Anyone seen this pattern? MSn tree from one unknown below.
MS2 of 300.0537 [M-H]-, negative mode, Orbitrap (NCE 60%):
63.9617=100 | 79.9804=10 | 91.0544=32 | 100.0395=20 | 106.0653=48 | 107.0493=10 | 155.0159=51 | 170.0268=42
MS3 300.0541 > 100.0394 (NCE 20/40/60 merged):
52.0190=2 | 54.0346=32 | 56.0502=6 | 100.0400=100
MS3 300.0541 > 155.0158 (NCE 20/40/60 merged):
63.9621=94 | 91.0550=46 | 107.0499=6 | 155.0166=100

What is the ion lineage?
C12H14NO6S- -(C8H8O4S)-> C4H6NO2-
{"formula": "C12H15NO6S", "smiles": "Cc1ccc(S(=O)(=O)NC(CCC(=O)O)C(=O)O)cc1"}
